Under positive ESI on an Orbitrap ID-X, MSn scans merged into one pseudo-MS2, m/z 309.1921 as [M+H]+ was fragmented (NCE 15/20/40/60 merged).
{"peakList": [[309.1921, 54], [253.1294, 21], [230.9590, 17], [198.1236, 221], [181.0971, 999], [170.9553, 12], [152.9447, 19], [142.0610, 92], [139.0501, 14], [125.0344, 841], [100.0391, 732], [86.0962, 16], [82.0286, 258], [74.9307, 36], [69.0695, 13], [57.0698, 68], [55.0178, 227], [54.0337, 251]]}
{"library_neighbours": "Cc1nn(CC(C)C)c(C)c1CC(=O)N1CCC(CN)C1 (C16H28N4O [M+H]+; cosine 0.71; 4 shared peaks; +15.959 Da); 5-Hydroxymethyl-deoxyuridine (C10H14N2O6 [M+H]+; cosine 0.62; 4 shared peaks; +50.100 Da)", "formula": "C15H24N4O3", "smiles": "CC(C)(C)n1cc(CNC(=O)NCC2CCC2)c(=O)[nH]c1=O"}
